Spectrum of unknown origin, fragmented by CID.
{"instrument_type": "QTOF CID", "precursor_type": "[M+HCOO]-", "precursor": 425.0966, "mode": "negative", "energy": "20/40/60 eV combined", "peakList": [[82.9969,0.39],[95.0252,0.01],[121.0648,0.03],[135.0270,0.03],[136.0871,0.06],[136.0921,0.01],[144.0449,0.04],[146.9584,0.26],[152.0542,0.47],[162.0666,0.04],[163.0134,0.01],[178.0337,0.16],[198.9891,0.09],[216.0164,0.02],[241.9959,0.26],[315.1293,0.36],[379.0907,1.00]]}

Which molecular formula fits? C16H20N4O3S2
Tentative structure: CC1CC(NC(=O)Nc2cn(C)nc2C2CC2)c2ccsc2S1(=O)=O
